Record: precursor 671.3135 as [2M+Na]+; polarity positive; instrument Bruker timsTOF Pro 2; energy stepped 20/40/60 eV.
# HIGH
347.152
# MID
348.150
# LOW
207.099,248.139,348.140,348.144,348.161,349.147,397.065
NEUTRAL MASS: 324.1620
FORMULA: C15H24N4O2S
SMILES: Cc1csc(C(C)(C)NCC(=O)NC2CCCCNC2=O)n1
NAME: 2-{[2-(4-methyl-1,3-thiazol-2-yl)propan-2-yl]amino}-N-(2-oxoazepan-3-yl)acetamide
